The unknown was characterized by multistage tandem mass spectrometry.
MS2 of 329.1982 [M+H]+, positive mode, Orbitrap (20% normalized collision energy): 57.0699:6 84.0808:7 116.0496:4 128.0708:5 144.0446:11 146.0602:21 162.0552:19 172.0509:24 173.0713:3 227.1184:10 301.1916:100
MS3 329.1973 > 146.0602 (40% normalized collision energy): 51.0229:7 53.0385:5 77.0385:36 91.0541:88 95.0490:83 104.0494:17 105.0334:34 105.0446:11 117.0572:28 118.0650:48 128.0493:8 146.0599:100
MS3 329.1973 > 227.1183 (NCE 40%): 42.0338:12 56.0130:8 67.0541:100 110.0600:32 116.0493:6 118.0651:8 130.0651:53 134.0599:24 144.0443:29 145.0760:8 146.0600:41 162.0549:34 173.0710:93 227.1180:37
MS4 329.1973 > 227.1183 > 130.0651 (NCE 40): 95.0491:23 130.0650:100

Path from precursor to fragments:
C18H25N4O2+ -(C9H17N3O)-> C9H8NO+
What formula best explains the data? C18H24N4O2
What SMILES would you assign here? C1CN(C(=O)c2ccccc2-n2ccnn2)CCC1OCC(C)C
